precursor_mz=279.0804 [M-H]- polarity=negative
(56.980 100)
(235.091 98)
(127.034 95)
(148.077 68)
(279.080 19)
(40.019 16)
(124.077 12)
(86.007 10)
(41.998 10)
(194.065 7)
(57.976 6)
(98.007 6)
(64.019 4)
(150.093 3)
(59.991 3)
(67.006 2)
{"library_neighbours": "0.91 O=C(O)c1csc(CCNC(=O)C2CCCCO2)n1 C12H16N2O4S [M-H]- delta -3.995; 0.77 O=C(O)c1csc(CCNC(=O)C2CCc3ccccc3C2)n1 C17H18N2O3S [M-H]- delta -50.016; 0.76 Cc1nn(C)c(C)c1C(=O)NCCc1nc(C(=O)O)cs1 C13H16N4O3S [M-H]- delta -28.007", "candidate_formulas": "C8H17ClN6OS (+1.3 ppm), C13H16N2O3S (-1.7 ppm), C10H14F2N2O5 (+2.1 ppm); 17 CHNOPSFCl formulas within 5 ppm", "formula": "C13H16N2O3S", "fragments": "235.091 C12H15N2OS-, 127.034 C5H7N2S-, 124.077 C7H10NO-, 86.007 C3H4NS-, 40.019 C2H2N-", "diagnostic_ions": "41.998 = cyanate", "rdbe": "7", "smiles": "C1(C(=O)NCCc2nc(C(=O)O)cs2)CC=CCC1", "instrument": "Orbitrap ID-X, MSn scans merged into one pseudo-MS2", "collision_energy": "merged NCE 15/20/40/60"}
